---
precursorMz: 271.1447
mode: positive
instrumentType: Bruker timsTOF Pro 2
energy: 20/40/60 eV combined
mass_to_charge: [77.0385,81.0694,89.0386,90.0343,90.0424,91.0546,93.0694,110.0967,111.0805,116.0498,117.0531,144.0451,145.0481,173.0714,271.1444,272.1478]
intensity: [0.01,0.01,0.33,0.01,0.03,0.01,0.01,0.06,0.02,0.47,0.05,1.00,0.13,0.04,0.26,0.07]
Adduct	[M+H]+
Formula	C16H18N2O2
Smiles	Cc1ccc(C(=O)N2CC(C3CCOC3)C2)cc1C#N
